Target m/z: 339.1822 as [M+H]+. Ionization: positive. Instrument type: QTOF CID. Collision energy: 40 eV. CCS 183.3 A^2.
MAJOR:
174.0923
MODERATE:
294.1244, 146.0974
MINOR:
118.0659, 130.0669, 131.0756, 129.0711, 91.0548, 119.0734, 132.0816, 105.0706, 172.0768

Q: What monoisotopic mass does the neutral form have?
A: 338.1743
Q: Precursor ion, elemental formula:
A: C19H23N4O2+
Q: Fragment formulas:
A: 294.1244 C17H16N3O2+; 174.0923 C11H12NO+; 146.0974 C10H12N+
Q: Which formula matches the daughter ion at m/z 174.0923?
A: C11H12NO+
Q: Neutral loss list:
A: C2H7N (dimethylamine or ethylamine) to 294.1244
Q: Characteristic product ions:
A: 91.0548 = benzyl/tropylium
Q: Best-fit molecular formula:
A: C19H22N4O2
Q: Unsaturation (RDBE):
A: 11
Q: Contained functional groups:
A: amide, lactam, aniline nitrogen, benzene ring, pyridine
Q: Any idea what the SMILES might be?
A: CCNC(=O)c1ccc(NCc2cccc(N3CCCC3=O)c2)nc1
Q: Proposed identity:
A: N-ethyl-6-({[3-(2-oxopyrrolidin-1-yl)phenyl]methyl}amino)pyridine-3-carboxamide
